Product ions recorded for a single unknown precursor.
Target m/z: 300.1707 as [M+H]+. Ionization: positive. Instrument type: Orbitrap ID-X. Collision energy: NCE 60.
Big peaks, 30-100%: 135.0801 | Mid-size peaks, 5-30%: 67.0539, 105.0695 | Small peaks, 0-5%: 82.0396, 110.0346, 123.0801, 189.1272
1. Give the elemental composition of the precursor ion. C17H22N3O2+
2. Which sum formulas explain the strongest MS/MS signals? 135.0801 C9H11O+; 110.0346 C4H4N3O+; 105.0695 C8H9+; 82.0396 C3H4N3+; 67.0539 C5H7+
3. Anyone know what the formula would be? C17H21N3O2
4. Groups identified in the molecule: amide; methoxy; benzene ring; pyrazole
5. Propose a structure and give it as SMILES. COc1cc(C2(C(=O)Nc3cn[nH]c3)CCCC2)ccc1C
